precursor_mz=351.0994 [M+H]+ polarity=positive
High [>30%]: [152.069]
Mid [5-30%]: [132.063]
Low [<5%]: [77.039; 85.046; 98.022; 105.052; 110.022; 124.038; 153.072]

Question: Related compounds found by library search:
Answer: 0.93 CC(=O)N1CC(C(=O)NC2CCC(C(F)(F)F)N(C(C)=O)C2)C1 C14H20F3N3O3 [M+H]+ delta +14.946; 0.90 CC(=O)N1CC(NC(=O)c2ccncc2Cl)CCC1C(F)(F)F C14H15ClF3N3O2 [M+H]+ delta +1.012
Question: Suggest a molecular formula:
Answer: C14H17F3N2O3S
Question: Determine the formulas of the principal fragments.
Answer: 152.069 C6H9F3N+, 132.063 C6H8F2N+
Question: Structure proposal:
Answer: CC(=O)N1CC(NS(=O)(=O)c2ccccc2)CCC1C(F)(F)F
Question: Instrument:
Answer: Bruker timsTOF Pro 2
Question: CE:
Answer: 40 eV
Question: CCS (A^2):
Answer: 178.9
